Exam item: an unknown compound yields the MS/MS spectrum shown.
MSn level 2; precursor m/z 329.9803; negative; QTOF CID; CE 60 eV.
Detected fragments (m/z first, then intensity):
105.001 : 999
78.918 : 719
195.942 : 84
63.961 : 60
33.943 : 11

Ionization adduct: [M-H]-
Neutral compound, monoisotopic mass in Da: 330.9878
Write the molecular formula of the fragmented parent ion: C12H13BrNO3S-
How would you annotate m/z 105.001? C3H5O2S-
Loss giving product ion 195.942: C5H10O2S
Marker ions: 78.918 = bromide
Suggest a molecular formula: C12H14BrNO3S
Please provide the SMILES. O=S(=O)(NC1CCOc2c(Br)cccc21)C1CC1
